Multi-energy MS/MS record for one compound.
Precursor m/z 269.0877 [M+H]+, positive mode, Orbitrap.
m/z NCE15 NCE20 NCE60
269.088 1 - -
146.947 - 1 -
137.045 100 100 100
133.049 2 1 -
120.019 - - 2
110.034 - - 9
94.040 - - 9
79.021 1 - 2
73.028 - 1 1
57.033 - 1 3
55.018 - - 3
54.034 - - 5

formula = C10H12N4O5
smiles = OCC1OC(n2ncc3c(O)ncnc32)C(O)C1O
